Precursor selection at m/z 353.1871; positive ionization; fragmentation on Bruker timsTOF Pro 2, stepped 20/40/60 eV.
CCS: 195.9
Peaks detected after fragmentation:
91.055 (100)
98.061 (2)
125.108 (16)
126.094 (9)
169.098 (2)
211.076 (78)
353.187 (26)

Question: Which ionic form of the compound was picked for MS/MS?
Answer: [M+H]+
Question: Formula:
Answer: C21H24N2O3
Question: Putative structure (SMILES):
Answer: O=C(NCCCN1CCCC1=O)c1ccc(OCc2ccccc2)cc1
